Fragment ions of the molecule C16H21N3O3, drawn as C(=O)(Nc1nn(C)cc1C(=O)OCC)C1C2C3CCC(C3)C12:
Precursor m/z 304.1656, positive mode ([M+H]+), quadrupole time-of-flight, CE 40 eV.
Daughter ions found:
[79.055] 100 (C6H7+)
[135.081] 39 (C9H11O+)
[107.086] 19 (C8H11+)
[77.039] 12 (C6H5+)
[91.055] 11 (C7H7+)
[124.051] 10 (C5H6N3O+)
[117.071] 10 (C9H9+)
[170.093] 7 (C7H12N3O2+)
[142.061] 4 (C5H8N3O2+)
[166.062] 3 (C7H8N3O2+)
[105.071] 3 (C8H9+)
[93.071] 3 (C7H9+)
[115.055] 3 (C9H7+)
[178.062] 2 (C8H8N3O2+)
CCS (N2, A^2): 176.6
